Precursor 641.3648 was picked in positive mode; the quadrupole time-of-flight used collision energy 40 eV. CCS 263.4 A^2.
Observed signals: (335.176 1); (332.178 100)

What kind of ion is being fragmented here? [2M+Na]+. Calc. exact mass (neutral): 309.1875. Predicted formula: C16H27N3OS. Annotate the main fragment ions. 332.178 C16H27N3NaOS+.
